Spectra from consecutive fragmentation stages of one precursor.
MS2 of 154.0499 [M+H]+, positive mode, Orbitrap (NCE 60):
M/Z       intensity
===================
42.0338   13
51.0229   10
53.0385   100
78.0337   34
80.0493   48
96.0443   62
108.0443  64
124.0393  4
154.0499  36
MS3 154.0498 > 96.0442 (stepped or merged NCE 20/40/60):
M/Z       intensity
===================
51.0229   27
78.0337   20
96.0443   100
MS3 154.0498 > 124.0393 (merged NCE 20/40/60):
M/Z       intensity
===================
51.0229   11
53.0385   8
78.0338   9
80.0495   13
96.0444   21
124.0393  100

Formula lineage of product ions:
C7H8NO3+ -(C2H2O2)-> C5H6NO+
C7H8NO3+ -(CH2O)-> C6H6NO2+
FORMULA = C7H7NO3
SMILES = Cn1cccc(C(=O)O)c1=O
NAME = 1-methyl-2-oxo-1,2-dihydropyridine-3-carboxylic acid
